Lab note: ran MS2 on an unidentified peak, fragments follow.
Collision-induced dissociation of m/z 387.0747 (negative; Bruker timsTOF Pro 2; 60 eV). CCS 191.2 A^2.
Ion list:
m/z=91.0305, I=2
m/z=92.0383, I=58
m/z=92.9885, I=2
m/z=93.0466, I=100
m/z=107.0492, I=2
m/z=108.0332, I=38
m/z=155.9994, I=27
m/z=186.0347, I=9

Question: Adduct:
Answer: [M-H]-
Question: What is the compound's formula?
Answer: C15H15F3N4O3S
Question: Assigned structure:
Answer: CNS(=O)(=O)c1ccc(NC(=O)NCc2cccc(C(F)(F)F)c2)nc1
